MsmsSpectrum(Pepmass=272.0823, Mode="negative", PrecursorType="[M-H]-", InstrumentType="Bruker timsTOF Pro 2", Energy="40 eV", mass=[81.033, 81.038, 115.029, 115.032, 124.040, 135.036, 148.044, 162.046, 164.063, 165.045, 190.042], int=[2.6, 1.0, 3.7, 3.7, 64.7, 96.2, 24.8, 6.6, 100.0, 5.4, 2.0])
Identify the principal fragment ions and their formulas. 164.063 C8H7FN3-, 162.046 C8H5FN3-, 148.044 C8H5FN2-, 135.036 C7H4FN2-, 124.040 C6H6NO2-, 115.029 C7H3N2-
The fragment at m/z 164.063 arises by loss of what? C6H4O2
Proposed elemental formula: C14H12FN3O2
What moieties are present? amide; benzene ring; furan; imidazole; aryl fluoride
Identify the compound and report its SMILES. Fc1ccc2[nH]c(CNC(=O)c3ccoc3C)nc2c1
What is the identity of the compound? N-[(5-fluoro-1H-1,3-benzodiazol-2-yl)methyl]-2-methylfuran-3-carboxamide
